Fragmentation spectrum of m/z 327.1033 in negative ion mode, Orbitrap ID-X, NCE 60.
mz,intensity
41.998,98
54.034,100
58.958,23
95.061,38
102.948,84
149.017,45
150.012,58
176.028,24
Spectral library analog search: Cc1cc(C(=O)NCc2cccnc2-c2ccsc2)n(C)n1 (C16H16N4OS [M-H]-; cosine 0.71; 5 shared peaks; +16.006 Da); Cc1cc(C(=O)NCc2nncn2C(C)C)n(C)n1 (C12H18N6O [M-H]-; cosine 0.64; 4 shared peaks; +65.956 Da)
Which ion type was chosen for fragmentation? [M-H]-
Formulas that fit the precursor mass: C15H16N6OS (-0.2 ppm), C9H15F3N6O4 (-0.3 ppm), C22H16O3 (+1.9 ppm), C9H19Cl2FN8 (+3.7 ppm), C13H23Cl2FN2O2 (-4.5 ppm); 32 CHNOPSFCl formulas within 5 ppm
Assigned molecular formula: C15H16N6OS
Identify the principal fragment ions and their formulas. 176.028 C8H6N3S-; 149.017 C7H5N2S-; 95.061 C5H7N2-; 54.034 C3H4N-; 41.998 CNO-
Key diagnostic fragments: 41.998 = cyanate
Elucidated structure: O=C(NC1CN(c2ncnc3ccsc23)C1)c1cc(C)nn1C
